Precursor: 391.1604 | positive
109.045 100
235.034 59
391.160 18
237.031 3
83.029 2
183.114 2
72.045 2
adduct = [M+H]+
candidate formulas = C19H23FN4O2S (+1.4 ppm), C16H29F3O3S2 (+5.4 ppm), C13H21F2N8O2P (+9.8 ppm); 122 CHNOPSFCl formulas within 10 ppm
formula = C19H23FN4O2S
groups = urea; benzene ring; piperidine; thiazole; aryl fluoride
smiles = CN(C)C(=O)N1CCC(C(=O)N=c2sccn2Cc2ccccc2F)CC1
instrument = Bruker timsTOF Pro 2
collision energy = stepped 20/40/60 eV
ccs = 184.1
